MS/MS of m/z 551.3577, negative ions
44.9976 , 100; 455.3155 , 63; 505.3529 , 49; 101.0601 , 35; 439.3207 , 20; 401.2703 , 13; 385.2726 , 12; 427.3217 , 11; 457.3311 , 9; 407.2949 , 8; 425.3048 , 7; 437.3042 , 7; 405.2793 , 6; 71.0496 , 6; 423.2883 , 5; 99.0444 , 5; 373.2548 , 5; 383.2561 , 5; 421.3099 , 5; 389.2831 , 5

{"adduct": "[M+HCOO]-", "candidate_formulas": "C19H43F5N10 (+0.5 ppm), C23H47FN6O5 (+0.6 ppm), C26H52ClFN4S (+1.9 ppm), C30H50O6 (-2.5 ppm), C24H48F2N6OS (+3.3 ppm); 29 CHNOPSFCl formulas within 5 ppm", "formula": "C30H50O6", "groups": "alcohol", "smiles": "CC1(C)CC2C3=CCC4C5(C)CCC(O)C(C)(CO)C5CCC4(C)C3(C)CC(O)C2(CO)C(O)C1O", "instrument": "Orbitrap ID-X", "collision_energy": "60% (normalized)"}
